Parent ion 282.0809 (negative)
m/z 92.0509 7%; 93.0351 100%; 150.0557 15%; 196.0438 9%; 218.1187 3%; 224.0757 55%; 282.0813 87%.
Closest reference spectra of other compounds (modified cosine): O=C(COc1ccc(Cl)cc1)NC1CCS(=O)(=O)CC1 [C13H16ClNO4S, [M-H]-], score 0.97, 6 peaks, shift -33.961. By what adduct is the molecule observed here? [M-H]-. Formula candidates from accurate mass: C13H17NO4S (+1.2 ppm), C14H13N5S (-3.5 ppm), C14H18FNS2 (+6.0 ppm), C11H16F3NO2S (+9.9 ppm); 28 CHNOPSFCl formulas within 10 ppm. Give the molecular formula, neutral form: C13H17NO4S. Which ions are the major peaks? 224.0757 C11H14NO2S-; 150.0557 C8H8NO2-; 93.0351 C6H5O-. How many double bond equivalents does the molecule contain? 6. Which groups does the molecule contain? amide; sulfone; benzene ring. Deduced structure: O=C(COc1ccccc1)NC1CCS(=O)(=O)CC1. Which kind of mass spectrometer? Bruker timsTOF Pro 2. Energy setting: stepped 20/40/60 eV. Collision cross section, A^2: 163.9.
